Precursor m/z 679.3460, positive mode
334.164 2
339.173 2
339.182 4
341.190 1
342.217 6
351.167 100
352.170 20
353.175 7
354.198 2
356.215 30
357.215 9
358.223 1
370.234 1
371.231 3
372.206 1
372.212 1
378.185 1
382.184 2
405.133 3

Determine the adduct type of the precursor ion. [2M+Na]+
Molecular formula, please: C19H24N2O3
Which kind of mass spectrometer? Bruker timsTOF Pro 2
Which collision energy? 20 eV
Collision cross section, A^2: 262.9
